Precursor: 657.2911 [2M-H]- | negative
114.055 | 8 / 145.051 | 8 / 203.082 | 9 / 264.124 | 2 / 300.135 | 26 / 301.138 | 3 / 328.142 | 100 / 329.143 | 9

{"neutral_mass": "329.1488", "formula": "C16H19N5O3", "smiles": "C1CN(C(=O)CCCn2nnc(-c3ccccc3)n2)CC1C(=O)O", "instrument": "Bruker timsTOF Pro 2", "collision_energy": "40 eV", "ccs": "250.3"}
